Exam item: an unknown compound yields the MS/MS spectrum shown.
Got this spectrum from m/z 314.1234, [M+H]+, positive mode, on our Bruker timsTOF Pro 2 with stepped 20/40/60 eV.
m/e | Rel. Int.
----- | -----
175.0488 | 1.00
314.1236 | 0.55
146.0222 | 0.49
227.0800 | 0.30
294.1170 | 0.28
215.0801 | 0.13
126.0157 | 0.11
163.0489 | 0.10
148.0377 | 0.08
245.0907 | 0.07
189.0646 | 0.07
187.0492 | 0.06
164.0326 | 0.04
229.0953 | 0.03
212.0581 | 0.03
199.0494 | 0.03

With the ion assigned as [M+H]+, the free molecule has mass 314.1234 - 1.0073 = 313.1161.
Elemental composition C13H14F3N5O (+3.4 ppm, RDBE 8), picked from 37 formulas within 10 ppm.
Assign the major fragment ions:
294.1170 C13H14F2N5O+, loss of hydrogen fluoride (FH)
227.0800 C11H10F3N2+, loss of C2H5N3O
215.0801 C10H10F3N2+, loss of C3H5N3O
175.0488 C7H6F3N2+, loss of C6H9N3O
146.0222 C6H3F3N+, loss of C7H12N4O
Substructure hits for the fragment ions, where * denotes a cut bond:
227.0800 *CC1(*)CCN(c2ccc(C(F)(F)F)cn2)C1
215.0801 *C1(*)CCN(c2ccc(C(F)(F)F)cn2)C1
146.0222 *c1ccc(C(F)(F)F)cn1
Hence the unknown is OC1(Cn2ccnn2)CCN(c2ccc(C(F)(F)F)cn2)C1, corresponding to C13H14F3N5O.
